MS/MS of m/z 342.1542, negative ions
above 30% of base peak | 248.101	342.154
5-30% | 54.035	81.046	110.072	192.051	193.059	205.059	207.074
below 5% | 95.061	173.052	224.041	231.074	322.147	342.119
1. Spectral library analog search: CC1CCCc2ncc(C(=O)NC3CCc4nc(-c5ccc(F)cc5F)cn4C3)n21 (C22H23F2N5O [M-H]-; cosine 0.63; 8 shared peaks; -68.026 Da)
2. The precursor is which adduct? [M-H]-
3. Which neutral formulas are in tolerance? C18H19F2N5 (+1.8 ppm), C10H26FN7OS2 (-2.8 ppm), C17H24ClF2N3 (-3.5 ppm), C12H30ClN5S2 (-4.8 ppm); 21 CHNOPSFCl formulas within 5 ppm
4. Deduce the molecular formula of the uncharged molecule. C18H19F2N5
5. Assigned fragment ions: 248.101 C13H12F2N3-; 207.074 C11H9F2N2-; 192.051 C10H6F2N2-; 110.072 C5H8N3-; 81.046 C4H5N2-
6. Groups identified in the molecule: secondary amine, benzene ring, imidazole, pyrazole, aryl fluoride
7. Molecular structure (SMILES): n1cc(C)c(CNC2CCc3nc(-c4ccc(F)cc4F)cn3C2)[nH]1
8. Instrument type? Orbitrap ID-X
9. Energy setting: NCE 20/45/60 merged
